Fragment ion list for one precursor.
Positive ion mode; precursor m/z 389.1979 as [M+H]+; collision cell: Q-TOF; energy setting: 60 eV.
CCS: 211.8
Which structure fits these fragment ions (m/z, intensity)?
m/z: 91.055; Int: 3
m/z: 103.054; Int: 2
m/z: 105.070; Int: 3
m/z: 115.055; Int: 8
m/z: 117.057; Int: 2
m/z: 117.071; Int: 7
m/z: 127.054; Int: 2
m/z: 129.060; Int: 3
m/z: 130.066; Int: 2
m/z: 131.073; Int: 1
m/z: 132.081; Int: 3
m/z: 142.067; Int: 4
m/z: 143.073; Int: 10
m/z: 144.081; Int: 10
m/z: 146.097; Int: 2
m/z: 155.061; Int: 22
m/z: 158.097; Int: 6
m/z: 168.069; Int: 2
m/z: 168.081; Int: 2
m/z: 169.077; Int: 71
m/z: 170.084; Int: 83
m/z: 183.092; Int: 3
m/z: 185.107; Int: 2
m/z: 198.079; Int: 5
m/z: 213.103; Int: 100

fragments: 213.103 C13H13N2O+; 170.084 C11H10N2+; 169.077 C11H9N2+; 155.061 C10H7N2+; 144.081 C10H10N+; 143.073 C10H9N+; 117.071 C9H9+; 115.055 C9H7+
formula: C23H24N4O2
smiles: Cc1cc(C(=O)Nc2ccc3c(c2)C(=O)N(C)CC3)nn1-c1cc(C)cc(C)c1
